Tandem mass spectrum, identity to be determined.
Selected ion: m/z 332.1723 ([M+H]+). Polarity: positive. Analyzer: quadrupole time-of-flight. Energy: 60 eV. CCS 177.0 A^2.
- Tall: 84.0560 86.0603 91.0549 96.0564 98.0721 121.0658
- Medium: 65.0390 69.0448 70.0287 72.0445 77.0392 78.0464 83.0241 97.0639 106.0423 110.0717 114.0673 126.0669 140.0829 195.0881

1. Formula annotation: C16H21N5O3
2. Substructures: methoxy, urea, benzene ring, morpholine
3. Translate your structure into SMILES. COc1cccc(CNC(=O)N2CCOC(c3nncn3C)C2)c1
